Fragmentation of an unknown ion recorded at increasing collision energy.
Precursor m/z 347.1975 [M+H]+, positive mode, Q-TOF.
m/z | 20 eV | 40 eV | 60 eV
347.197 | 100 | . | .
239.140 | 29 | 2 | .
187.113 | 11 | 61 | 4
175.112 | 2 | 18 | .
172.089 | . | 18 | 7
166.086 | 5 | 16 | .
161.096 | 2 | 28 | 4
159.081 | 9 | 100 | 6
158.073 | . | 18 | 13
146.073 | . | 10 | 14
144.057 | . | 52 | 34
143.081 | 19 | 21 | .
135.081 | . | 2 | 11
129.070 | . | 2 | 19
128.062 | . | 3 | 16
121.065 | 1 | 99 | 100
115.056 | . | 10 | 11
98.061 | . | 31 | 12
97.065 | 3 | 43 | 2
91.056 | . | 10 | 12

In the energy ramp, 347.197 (C19H27N2O4+) starts as the base peak and 121.065 (C8H9O+) ends as it.
fragments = 239.140 C12H19N2O3+; 187.113 C13H15O+; 175.112 C12H15O+; 172.089 C12H12O+; 166.086 C9H12NO2+; 161.096 C11H13O+; 159.081 C11H11O+; 158.073 C11H10O+
formula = C19H26N2O4
smiles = C(=O)(NCC1(c2ccc(OC)cc2)CCOCC1)C1CC(=O)N(C)C1
